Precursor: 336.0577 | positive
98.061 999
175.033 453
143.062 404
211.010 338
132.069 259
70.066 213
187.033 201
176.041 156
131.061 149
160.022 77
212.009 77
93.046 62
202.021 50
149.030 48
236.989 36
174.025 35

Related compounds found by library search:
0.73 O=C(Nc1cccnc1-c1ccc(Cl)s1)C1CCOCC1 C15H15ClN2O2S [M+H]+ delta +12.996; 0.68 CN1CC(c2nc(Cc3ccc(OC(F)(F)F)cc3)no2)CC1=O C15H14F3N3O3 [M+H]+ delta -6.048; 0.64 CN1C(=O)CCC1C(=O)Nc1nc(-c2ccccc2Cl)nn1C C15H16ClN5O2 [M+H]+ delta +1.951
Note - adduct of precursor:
[M+H]+
Best-fit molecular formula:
C15H14ClN3O2S
Which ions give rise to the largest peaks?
236.989 C10H6ClN2OS+; 211.010 C9H8ClN2S+; 187.033 C10H7N2S+; 176.041 C9H8N2S+; 175.033 C9H7N2S+; 160.022 C9H6NS+; 98.061 C5H8NO+; 70.066 C4H8N+
Compound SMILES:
O=C(CN1CCCC1=O)Nc1cccnc1-c1ccc(Cl)s1
Instrument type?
Bruker timsTOF Pro 2
Collision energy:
60 eV
